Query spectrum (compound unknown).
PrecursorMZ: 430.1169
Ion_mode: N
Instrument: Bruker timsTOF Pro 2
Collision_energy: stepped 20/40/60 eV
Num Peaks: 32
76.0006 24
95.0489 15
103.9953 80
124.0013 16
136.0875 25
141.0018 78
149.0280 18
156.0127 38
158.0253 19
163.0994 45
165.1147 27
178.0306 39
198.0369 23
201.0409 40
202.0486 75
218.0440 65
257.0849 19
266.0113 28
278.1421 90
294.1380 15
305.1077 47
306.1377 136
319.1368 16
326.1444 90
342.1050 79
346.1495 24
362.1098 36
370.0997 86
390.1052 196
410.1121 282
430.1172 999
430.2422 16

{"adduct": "[M-H]-", "formula": "C17H20F3N5O3S", "smiles": "Cc1nc(C2CCCN(S(=O)(=O)c3ccc(C(=O)NCC(F)(F)F)cc3)C2)n[nH]1"}
